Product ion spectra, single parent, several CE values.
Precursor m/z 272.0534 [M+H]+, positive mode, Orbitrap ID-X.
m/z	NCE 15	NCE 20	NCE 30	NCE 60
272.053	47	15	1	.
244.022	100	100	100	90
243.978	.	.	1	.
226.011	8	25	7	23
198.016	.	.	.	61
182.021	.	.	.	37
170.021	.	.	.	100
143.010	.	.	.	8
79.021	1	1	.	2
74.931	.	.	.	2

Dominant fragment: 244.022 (C10H5F3NO3+) at low energy, 170.021 (C8H3F3N+) at high energy.
{"fragments": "244.022 C10H5F3NO3+, 226.011 C10H3F3NO2+, 198.016 C9H3F3NO+, 182.021 C9H3F3N+, 170.021 C8H3F3N+", "formula": "C12H8F3NO3", "smiles": "CCOC(=O)c1c[nH]c2c(F)c(F)c(F)cc2c1=O"}
